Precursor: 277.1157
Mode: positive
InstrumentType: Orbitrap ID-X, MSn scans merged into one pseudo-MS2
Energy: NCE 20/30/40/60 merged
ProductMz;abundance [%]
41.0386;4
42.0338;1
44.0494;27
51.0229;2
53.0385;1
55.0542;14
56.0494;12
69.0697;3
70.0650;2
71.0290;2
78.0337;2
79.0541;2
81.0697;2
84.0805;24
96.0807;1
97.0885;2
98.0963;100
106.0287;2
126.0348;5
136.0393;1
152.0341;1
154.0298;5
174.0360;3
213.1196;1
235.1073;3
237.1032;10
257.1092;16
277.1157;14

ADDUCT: [M+H]+
CANDIDATE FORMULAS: C10H12N8O2 (+0.4 ppm), C12H15F3N2O2 (-0.5 ppm), C13H19F2O2P (-2.4 ppm), C14H19ClF2O (-3.0 ppm); 10 CHNOPSFCl formulas within 5 ppm
FORMULA: C12H15F3N2O2
FRAGMENTS: 257.1092 C12H15F2N2O2+, 98.0963 C6H12N+, 84.0805 C5H10N+, 55.0542 C4H7+, 44.0494 C2H6N+
NEUTRAL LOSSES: FH (hydrogen fluoride) to 257.1092
GROUPS: carboxylic acid; secondary amine; piperidine; trifluoromethyl
SMILES: C(=O)(O)c1cn(CC2CCCCN2)cc1C(F)(F)F
